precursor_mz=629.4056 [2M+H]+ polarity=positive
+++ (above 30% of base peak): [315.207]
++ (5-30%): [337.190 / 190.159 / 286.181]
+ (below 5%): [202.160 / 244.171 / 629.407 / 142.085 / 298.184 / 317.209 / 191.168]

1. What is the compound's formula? C19H26N2O2
2. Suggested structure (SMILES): Cc1ccc(CC2CCCN(C(=O)C3CCC(=O)NC3)C2)cc1
3. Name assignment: 5-{3-[(4-methylphenyl)methyl]piperidine-1-carbonyl}piperidin-2-one
4. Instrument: Bruker timsTOF Pro 2
5. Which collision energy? 20/40/60 eV combined
6. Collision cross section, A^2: 246.1
